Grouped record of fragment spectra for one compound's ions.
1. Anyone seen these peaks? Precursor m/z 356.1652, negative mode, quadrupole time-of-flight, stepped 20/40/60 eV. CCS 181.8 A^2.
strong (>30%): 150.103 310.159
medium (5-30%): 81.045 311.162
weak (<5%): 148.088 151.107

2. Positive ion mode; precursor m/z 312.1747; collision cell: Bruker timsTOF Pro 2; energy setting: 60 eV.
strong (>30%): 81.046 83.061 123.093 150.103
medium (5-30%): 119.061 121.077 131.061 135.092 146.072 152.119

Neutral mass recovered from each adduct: 311.1670 from 356.1652 as [M+HCOO]-; 311.1674 from 312.1747 as [M+H]+.
1. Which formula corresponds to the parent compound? C15H25N3O2S
2. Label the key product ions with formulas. from the [M+H]+ precursor, 152.119 C8H14N3+, 150.103 C8H12N3+, 123.093 C7H11N2+, 83.061 C4H7N2+, 81.046 C4H5N2+
3. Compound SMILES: CC1CC(C)(CS(=O)(=O)N2CCCC(c3ccn[nH]3)C2)C1
